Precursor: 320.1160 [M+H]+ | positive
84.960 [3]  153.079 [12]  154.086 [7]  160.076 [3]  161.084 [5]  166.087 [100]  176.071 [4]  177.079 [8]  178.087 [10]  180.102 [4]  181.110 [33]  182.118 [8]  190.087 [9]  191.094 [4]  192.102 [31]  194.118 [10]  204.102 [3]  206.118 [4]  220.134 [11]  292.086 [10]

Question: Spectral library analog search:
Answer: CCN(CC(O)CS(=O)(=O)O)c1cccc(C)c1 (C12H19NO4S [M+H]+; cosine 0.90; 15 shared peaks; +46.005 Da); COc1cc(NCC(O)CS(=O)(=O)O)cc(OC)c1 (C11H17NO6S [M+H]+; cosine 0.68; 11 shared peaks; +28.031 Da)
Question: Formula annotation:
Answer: C13H21NO6S
Question: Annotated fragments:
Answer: 220.134 C13H18NO2+, 192.102 C11H14NO2+, 181.110 C10H15NO2+, 166.087 C9H12NO2+, 153.079 C8H11NO2+
Question: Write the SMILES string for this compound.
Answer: CCN(CC(O)CS(=O)(=O)O)c1cc(OC)cc(OC)c1
Question: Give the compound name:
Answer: DAOS
Question: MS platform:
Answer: Orbitrap ID-X
Question: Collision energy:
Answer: NCE 45
